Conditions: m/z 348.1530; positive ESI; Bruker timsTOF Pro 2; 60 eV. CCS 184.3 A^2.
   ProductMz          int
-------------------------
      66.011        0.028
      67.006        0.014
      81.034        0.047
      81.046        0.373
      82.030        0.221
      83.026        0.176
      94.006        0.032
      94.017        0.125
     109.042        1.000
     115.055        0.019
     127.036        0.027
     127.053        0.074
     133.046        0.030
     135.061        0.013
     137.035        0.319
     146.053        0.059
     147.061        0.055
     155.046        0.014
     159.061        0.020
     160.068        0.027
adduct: [M+H]+
formula: C18H19F2N3O2
fragments: 147.061 C10H8F+; 137.035 C6H5N2O2+; 127.053 C10H7+
groups: amide, methoxy, benzene ring, piperidine, aryl fluoride
smiles: c1ccc(C(F)C2CCN(C(=O)c3ccc(OC)nn3)CC2)c(F)c1
